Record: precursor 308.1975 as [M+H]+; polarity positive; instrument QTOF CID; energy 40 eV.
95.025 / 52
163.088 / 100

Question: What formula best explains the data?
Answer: C16H25N3O3
Question: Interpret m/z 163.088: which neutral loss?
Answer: C7H15NO2
Question: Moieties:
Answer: carboxylic acid, amide, pyrazole
Question: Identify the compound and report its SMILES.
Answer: C1CCC(n2ccc(C(=O)NCC(CC)(CC)C(=O)O)n2)C1
